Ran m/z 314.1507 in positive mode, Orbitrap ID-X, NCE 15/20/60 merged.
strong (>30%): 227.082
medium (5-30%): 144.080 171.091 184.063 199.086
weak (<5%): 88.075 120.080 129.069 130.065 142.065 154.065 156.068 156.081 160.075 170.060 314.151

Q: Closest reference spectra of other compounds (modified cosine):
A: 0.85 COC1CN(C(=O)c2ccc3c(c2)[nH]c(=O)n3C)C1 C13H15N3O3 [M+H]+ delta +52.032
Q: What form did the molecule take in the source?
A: [M+H]+
Q: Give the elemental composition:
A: C17H19N3O3
Q: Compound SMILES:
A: Cc1ccccc1-c1ccc(=O)n(CC(=O)N2CCOCC2)n1
